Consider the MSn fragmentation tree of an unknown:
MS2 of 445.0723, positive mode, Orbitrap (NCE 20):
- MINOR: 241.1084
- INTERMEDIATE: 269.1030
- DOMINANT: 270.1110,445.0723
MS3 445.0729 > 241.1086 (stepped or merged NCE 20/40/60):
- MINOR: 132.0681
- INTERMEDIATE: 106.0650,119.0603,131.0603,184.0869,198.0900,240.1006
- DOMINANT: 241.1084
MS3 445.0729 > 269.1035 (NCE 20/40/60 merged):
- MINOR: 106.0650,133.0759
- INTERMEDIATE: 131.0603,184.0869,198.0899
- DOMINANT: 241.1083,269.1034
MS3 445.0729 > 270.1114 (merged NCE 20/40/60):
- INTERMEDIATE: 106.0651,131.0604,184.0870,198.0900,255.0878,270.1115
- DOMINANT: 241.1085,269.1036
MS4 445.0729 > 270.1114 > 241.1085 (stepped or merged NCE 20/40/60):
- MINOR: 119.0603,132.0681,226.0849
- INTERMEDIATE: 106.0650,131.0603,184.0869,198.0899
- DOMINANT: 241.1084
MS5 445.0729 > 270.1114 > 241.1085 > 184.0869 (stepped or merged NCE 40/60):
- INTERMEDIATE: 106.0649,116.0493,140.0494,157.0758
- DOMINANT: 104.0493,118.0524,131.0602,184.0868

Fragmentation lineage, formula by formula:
C20H18ClN4O4S+ -(C7H5ClO3S)-> C13H13N4O+
C20H18ClN4O4S+ -(C6H5ClO2S)-> C14H13N4O2+
Question: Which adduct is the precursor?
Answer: [M+H]+
Question: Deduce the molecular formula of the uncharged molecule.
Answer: C20H17ClN4O4S
Question: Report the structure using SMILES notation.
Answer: COc1ccc2nc(-c3ccc(OC)c(NS(=O)(=O)c4ccccc4Cl)c3)cn2n1
